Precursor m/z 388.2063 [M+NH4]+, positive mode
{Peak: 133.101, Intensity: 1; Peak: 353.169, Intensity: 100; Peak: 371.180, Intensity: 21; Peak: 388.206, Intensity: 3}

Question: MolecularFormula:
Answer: C21H26N2O2S
Question: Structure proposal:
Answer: N#Cc1c(NC(=O)CC23CC4CC(CC(O)(C4)C2)C3)sc2c1CCCC2
Question: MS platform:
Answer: Bruker timsTOF Pro 2
Question: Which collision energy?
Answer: 20 eV
Question: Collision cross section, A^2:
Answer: 198.6
